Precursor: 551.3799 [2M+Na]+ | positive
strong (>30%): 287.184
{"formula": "C14H24N4O", "precursor_ion": "C28H48N8NaO2+", "fragments": "287.184 C14H24N4NaO+", "instrument": "Bruker timsTOF Pro 2", "collision_energy": "20/40/60 eV combined", "ccs": "241.9"}
